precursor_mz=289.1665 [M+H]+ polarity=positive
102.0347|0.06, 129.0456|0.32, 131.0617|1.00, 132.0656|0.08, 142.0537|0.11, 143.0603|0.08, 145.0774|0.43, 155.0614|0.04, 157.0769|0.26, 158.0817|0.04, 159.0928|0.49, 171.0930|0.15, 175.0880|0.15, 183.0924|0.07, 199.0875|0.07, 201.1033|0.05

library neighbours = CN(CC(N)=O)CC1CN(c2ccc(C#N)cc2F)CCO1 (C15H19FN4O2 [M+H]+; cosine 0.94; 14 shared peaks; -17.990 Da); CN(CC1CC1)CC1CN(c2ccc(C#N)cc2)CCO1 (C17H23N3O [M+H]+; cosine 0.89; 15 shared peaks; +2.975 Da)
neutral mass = 288.1586
formula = C15H20N4O2
smiles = CN(CC(N)=O)CC1CN(c2ccc(C#N)cc2)CCO1
instrument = Bruker timsTOF Pro 2
collision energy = 40 eV
ccs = 174.2
